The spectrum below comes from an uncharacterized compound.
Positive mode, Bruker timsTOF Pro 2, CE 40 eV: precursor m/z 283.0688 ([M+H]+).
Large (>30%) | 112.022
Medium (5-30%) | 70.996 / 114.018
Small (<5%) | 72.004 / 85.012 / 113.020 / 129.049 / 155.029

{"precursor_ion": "C11H15N4OS2+", "fragments": "129.049 C5H9N2S+, 112.022 C5H6NS+", "formula": "C11H14N4OS2", "rdbe": "7", "groups": "urea; thiazole", "smiles": "Cc1csc(CNC(=O)NCc2csc(C)n2)n1"}
